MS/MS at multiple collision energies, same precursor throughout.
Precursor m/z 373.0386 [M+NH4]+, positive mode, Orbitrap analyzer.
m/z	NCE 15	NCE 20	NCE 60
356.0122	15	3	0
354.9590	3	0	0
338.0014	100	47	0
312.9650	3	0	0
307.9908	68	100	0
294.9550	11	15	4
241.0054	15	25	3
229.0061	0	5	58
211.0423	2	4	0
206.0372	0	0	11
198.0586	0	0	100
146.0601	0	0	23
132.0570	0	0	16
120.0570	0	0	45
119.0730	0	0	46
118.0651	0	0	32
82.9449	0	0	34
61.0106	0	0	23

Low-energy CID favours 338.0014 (C12H14Cl2NO4S+), whereas high-energy CID favours 198.0586 (C9H12NO2S+).
Give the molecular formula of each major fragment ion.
356.0122 C12H16Cl2NO5S+, 338.0014 C12H14Cl2NO4S+, 307.9908 C11H12Cl2NO3S+, 206.0372 C11H9ClNO+, 198.0586 C9H12NO2S+, 146.0601 C9H8NO+, 119.0730 C8H9N+, 118.0651 C8H8N+
Give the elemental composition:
C12H15Cl2NO5S
Predicted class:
Benzene and substituted derivatives / Benzenesulfonyl compounds
Structure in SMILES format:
CS(=O)(=O)c1ccc(C(O)C(CO)NC(=O)C(Cl)Cl)cc1
What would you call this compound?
thiamphenicol
